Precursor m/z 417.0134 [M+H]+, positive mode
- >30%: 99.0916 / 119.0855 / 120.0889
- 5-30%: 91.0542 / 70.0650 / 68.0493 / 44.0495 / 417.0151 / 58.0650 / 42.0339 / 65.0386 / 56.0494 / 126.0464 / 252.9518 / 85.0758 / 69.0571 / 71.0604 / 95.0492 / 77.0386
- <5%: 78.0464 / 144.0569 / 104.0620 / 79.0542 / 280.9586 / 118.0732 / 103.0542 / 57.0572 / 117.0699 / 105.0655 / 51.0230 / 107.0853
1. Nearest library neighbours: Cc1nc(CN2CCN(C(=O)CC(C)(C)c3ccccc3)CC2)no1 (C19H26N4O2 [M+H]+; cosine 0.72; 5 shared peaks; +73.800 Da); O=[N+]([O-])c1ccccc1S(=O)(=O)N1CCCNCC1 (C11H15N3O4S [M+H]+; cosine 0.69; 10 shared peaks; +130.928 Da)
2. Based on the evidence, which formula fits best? C15H17IN2O2S
3. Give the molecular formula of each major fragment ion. 99.0916 C5H11N2+; 70.0650 C4H8N+; 68.0493 C4H6N+; 65.0386 C5H5+; 58.0650 C3H8N+; 56.0494 C3H6N+; 44.0495 C2H6N+; 42.0339 C2H4N+
4. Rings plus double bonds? 8
5. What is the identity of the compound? ML-7
6. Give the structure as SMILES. O=S(=O)(c1cccc2c(I)cccc12)N1CCCNCC1
7. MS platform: Orbitrap ID-X, MSn scans merged into one pseudo-MS2
8. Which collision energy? merged NCE 20/40/45/60
